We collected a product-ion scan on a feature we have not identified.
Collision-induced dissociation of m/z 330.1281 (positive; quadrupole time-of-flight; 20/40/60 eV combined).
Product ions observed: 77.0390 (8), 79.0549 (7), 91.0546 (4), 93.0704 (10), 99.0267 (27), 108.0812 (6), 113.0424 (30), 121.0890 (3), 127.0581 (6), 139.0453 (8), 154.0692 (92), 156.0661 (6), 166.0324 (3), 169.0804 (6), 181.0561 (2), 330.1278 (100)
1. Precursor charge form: [M+H]+
2. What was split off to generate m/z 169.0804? C9H7NO2
3. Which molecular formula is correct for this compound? C17H19N3O2S
4. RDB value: 10
5. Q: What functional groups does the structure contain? amide, nitrile, benzene ring, thiazole
6. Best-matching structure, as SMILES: CC(C)(C)c1csc(CNC(=O)COc2ccccc2C#N)n1
7. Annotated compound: N-[(4-tert-butyl-1,3-thiazol-2-yl)methyl]-2-(2-cyanophenoxy)acetamide
